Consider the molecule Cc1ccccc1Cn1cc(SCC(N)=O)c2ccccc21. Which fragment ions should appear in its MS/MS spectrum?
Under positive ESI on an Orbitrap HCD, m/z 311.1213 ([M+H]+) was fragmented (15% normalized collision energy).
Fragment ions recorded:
105.070 0.41
202.032 0.03
219.059 0.08
220.112 1.00
252.084 0.37
294.095 0.05
311.121 0.17
